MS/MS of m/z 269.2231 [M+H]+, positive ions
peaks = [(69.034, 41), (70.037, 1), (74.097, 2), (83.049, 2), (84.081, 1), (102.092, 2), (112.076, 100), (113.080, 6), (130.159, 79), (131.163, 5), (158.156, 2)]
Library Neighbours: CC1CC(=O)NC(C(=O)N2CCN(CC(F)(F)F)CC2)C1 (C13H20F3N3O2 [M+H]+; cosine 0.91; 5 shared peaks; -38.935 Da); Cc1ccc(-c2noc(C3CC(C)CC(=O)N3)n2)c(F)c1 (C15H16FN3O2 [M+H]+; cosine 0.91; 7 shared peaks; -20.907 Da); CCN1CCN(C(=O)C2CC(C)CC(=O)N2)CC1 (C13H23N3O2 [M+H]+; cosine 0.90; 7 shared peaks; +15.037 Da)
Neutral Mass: 268.2151
Formula: C15H28N2O2
Fragments: 130.159 C8H20N+; 112.076 C6H10NO+; 69.034 C4H5O+
Name: (2S,4S)-N,N-dibutyl-4-methyl-6-oxopiperidine-2-carboxamide
Smiles: C(CC)CN(CCCC)C(=O)C1CC(C)CC(=O)N1
Instrument: Bruker timsTOF Pro 2
Collision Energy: 40 eV
Ccs: 172.4
